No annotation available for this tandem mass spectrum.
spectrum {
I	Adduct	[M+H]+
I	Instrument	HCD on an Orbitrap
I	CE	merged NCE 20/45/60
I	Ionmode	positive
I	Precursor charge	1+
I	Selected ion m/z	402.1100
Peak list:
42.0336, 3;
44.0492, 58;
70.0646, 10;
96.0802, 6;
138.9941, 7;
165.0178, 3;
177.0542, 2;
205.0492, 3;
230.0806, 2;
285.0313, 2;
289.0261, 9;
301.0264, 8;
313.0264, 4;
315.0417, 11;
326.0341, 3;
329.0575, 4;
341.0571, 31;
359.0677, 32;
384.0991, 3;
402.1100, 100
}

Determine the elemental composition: C21H20ClNO5. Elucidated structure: CN1CCC(c2c(O)cc(O)c3c(=O)cc(-c4ccccc4Cl)oc23)C1CO. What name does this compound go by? riviciclib.
